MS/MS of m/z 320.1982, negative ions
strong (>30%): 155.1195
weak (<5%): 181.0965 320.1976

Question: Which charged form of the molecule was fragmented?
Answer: [M-H]-
Question: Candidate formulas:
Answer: C17H27N3O3 (+0.7 ppm), C11H28N7O2P (+3.9 ppm), C15H32NO4P (-4.4 ppm), C17H30ClF2N (+6.2 ppm), C13H23N9O (+9.1 ppm); 15 CHNOPSFCl formulas within 10 ppm
Question: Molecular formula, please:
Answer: C17H27N3O3
Question: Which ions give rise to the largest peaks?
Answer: 155.1195 C8H15N2O-
Question: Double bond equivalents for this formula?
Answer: 6
Question: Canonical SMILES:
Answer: Cc1cc(C(C)NC(=O)NCC(=O)NC2CCCCC2)c(C)o1
Question: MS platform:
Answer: Bruker timsTOF Pro 2
Question: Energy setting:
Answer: 20/40/60 eV combined
Question: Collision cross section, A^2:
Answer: 183.7
